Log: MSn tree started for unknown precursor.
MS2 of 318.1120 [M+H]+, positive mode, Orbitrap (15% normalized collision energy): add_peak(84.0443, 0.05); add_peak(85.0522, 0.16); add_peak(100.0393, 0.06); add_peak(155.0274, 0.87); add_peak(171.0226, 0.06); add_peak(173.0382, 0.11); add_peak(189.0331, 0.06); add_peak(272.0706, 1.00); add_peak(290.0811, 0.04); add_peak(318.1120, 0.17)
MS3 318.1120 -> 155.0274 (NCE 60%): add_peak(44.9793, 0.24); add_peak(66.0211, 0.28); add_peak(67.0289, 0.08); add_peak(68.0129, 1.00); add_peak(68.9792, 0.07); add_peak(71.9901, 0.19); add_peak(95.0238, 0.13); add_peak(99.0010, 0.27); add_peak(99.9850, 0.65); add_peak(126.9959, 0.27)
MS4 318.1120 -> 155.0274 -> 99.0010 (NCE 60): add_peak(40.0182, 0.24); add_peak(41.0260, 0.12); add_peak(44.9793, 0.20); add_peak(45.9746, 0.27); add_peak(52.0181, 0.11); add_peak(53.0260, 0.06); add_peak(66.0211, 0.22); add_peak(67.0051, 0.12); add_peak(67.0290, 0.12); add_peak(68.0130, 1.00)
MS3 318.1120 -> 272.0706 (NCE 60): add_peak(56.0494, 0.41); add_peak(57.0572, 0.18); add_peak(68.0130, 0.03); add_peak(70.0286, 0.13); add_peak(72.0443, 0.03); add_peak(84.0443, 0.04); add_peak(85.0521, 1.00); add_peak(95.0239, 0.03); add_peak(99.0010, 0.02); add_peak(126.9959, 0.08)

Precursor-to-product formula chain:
C12H20N3O5S+ -(C2H6O)-> C10H14N3O4S+
Which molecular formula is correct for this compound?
C12H19N3O5S
Suggested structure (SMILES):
O(CC)C(=O)c1cn(CC)nc1S(=O)(=O)N1CCOCC1
